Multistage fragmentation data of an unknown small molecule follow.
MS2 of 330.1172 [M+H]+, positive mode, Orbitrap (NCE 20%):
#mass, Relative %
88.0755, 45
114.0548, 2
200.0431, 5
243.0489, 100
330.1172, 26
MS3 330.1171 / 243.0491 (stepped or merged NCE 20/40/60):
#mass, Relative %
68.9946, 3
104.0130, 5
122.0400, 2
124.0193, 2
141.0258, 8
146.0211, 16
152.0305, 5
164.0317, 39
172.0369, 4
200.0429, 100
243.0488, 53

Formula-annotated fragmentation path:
C13H15F3N5O2+, minus C4H9NO gives C9H6F3N4O+
Q: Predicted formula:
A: C13H14F3N5O2
Q: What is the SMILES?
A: O=C(NCc1nnc2cc(C(F)(F)F)ccn12)N1CCOCC1
